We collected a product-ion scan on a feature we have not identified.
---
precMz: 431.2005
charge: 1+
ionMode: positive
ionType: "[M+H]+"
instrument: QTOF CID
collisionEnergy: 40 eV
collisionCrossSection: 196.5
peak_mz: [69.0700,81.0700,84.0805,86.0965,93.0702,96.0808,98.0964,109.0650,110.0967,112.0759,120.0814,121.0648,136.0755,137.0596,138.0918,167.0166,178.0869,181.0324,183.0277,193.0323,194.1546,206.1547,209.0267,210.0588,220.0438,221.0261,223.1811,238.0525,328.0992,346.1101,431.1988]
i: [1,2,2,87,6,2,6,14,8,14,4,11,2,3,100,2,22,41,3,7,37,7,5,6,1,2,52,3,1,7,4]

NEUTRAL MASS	430.1926
PRECURSOR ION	C23H31N2O4S+
FRAGMENTS	223.1811 C13H23N2O+, 194.1546 C12H20NO+, 181.0324 C9H9O2S+, 178.0869 C10H12NO2+, 138.0918 C8H12NO+, 112.0759 C6H10NO+, 109.0650 C7H9O+, 86.0965 C5H12N+
FORMULA	C23H30N2O4S
RDBE	10
GROUPS	amide, thioether, benzene ring, piperidine
SMILES	O=C(CSc1ccc2c(c1)OCCO2)N1CCC2(CC1)CC2C(=O)N1CCCCC1
